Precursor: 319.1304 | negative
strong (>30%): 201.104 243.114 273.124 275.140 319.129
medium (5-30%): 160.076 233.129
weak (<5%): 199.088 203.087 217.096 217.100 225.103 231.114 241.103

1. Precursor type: [M-H]-
2. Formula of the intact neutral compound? C16H20N2O5
3. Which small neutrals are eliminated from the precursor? CO2 (carbon dioxide) to 275.140, CH2O2 (formic acid (or H2O + CO)) to 273.124
4. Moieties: carboxylic acid, amide, methoxy, benzene ring
5. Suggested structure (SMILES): C1CN(C(C)=O)c2ccc(C(=O)N(CCOC)CC(=O)O)cc21
6. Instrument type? Bruker timsTOF Pro 2
7. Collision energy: 20 eV
8. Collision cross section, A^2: 190.9
